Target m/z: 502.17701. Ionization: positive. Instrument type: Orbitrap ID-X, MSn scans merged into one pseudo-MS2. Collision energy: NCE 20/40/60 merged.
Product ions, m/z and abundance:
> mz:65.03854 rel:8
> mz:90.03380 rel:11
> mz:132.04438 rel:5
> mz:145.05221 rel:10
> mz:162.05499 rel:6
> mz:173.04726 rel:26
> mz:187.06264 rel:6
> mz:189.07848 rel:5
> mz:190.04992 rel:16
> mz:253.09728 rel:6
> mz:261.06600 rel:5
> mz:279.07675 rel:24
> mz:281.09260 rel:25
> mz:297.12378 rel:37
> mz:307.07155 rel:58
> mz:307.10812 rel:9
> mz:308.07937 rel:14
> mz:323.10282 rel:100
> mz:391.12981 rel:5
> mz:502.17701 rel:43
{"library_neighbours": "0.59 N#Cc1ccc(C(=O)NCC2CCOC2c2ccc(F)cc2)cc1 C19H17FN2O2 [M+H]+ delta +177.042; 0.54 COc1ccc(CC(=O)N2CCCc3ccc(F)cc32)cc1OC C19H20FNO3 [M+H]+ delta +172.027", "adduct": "[M+H]+", "neutral_mass": "501.1700", "candidate_formulas": "C28H24FN3O5 (-0.5 ppm), C27H29ClFNO5 (-4.2 ppm), C20H23N9O7 (-4.6 ppm); 178 CHNOPSFCl formulas within 5 ppm", "formula": "C28H24FN3O5", "precursor_ion": "C28H25FN3O5+", "fragments": "323.10282 C18H15N2O4+, 307.07155 C17H11N2O4+, 297.12378 C17H17N2O3+, 281.09260 C16H13N2O3+, 173.04726 C10H7NO2+", "class": "Organooxygen compounds / Ethers", "smiles": "COc1cc2nccc(Oc3ccc(NC(=O)C4(C(=O)Nc5ccc(F)cc5)CC4)cc3)c2cc1OC", "name": "Cabozantinib"}
